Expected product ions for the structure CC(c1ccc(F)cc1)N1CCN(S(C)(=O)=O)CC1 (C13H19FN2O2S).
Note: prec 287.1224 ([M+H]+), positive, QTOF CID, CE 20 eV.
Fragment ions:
103.0548[5] = C8H7+ | 123.0614[100] = C8H8F+ | 165.0700[33] | 287.1229[2] = C13H20FN2O2S+
